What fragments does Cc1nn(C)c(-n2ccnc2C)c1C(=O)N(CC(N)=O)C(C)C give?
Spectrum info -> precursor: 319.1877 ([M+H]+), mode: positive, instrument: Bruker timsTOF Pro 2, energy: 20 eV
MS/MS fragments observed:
162.0675 0.051
203.0937 1.000
221.1046 0.050
302.1614 0.144
319.1878 0.296
CCS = 171.4
